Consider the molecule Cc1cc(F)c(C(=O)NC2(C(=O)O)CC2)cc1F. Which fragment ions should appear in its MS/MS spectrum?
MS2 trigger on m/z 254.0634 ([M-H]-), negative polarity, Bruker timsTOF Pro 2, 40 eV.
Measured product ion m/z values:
Strong (30-100%): 107.031; 127.037 | Medium (5-30%): 87.024 | Weak (0-5%): 150.037
Collision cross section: 158.9
